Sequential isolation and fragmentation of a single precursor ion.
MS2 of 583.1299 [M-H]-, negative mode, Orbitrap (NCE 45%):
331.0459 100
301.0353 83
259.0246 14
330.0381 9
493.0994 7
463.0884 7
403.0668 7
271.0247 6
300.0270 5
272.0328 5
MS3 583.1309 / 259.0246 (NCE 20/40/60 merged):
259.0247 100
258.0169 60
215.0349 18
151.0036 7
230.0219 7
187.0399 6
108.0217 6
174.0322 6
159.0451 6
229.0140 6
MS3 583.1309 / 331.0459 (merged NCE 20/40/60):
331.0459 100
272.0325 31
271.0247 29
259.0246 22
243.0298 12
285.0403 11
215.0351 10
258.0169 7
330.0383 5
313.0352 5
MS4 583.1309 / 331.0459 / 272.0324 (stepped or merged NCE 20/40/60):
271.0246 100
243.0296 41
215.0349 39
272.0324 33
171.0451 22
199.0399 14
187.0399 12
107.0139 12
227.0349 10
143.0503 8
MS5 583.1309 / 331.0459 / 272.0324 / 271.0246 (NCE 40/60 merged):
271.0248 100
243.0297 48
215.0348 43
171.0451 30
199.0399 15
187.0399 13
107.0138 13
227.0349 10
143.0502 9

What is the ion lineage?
C25H27O16-, minus C12H20O10 gives C13H7O6-
C25H27O16-, minus C9H16O8 gives C16H11O8-, minus C2H3O2 gives C14H8O6-, minus H gives C14H7O6-
{"formula": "C25H28O16", "name": "Neomangiferin", "smiles": "C1(O)C(O)C(CO)OC(c2c(O)cc3oc4cc(O)c(OC5OC(CO)C(O)C(O)C5O)cc4c(=O)c3c2O)C1O"}
